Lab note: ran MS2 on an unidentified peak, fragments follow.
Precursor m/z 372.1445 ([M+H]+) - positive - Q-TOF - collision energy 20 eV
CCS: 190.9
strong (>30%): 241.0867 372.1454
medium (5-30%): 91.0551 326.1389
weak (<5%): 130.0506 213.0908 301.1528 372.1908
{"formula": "C20H21NO6", "groups": "carboxylic acid; amide; methoxy; benzene ring; morpholine", "smiles": "COc1cc(C(=O)N2CCOC(C(=O)O)C2)ccc1OCc1ccccc1"}
